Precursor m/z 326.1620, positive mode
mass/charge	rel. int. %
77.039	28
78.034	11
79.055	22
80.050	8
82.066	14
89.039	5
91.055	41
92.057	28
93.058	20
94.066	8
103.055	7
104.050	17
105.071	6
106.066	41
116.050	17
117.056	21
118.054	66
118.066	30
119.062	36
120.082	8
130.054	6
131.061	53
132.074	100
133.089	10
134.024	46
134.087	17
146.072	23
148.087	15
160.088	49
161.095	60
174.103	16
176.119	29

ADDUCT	[M+H]+
CANDIDATE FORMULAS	C17H19N5O2 (+2.6 ppm), C9H20F5N5O2 (+3.1 ppm), C14H23N5O2S (-7.8 ppm); 31 CHNOPSFCl formulas within 10 ppm
FORMULA	C17H19N5O2
FRAGMENTS	176.119 C10H14N3+; 160.088 C9H10N3+; 134.024 C7H4NO2+; 131.061 C8H7N2+; 119.062 C7H7N2+; 118.066 C8H8N+; 118.054 C7H6N2+; 106.066 C7H8N+
NAME	4-{2-[6-(dimethylamino)pyridazin-3-yl]pyrrolidine-1-carbonyl}-5-methylfuran-2-carbonitrile
SMILES	c1cc(C2CCCN2C(=O)c2cc(C#N)oc2C)nnc1N(C)C
INSTRUMENT	Bruker timsTOF Pro 2
COLLISION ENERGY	60 eV
CCS	183.0
